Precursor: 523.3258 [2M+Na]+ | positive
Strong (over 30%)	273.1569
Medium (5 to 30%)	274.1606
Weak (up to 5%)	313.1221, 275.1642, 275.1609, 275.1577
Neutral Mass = 250.1681
Formula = C14H22N2O2
Fragments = 273.1569 C14H22N2NaO2+
Instrument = Bruker timsTOF Pro 2
Collision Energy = 20/40/60 eV combined
Ccs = 245.4
